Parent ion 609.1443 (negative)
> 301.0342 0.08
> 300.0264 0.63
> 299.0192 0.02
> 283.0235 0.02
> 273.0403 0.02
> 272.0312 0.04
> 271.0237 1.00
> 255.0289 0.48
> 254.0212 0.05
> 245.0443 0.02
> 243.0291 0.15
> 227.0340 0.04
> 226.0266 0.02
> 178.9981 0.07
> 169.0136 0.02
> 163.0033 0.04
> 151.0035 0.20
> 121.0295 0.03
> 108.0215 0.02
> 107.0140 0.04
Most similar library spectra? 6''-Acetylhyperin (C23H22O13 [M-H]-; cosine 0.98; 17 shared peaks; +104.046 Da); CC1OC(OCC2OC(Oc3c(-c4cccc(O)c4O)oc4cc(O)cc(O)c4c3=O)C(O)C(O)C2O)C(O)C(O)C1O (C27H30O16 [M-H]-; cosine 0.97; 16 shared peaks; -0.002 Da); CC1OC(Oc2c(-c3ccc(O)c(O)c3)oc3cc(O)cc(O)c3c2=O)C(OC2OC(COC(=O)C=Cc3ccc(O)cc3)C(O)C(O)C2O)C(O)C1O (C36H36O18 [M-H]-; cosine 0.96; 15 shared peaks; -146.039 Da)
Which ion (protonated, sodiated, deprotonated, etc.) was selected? [M-H]-
Calc. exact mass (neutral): 610.1534
Possible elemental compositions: C22H33Cl2F5N6S2 (+1.7 ppm), C25H28F5N2O8P (+2.0 ppm), C27H30O16 (-3.0 ppm); 510 CHNOPSFCl formulas within 5 ppm
Q: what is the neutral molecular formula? C27H30O16
Notable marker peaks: 151.0035 = flavonoid A-ring RDA ion (1,3A-)
Assign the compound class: Flavonoid glycosides
NP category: Shikimates and Phenylpropanoids > Flavonoids > Flavonols
Enter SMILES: CC1OC(OCC2OC(Oc3c(-c4ccc(O)c(O)c4)oc4cc(O)cc(O)c4c3=O)C(O)C(O)C2O)C(O)C(O)C1O
Identity: RUTIN
Has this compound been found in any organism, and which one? Hypericum perforatum, Styphnolobium japonicum and others
Instrument: Orbitrap ID-X
Collision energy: 60% (normalized)
